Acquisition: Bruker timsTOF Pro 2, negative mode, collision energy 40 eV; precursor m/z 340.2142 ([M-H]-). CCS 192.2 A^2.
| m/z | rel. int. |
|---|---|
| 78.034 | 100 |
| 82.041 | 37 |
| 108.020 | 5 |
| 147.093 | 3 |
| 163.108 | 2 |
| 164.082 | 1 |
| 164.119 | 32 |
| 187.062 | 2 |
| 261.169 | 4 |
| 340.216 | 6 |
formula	C19H27N5O
smiles	CCC(c1ccncc1)N(C)C(=O)Nc1ccnn1C1CCCCC1
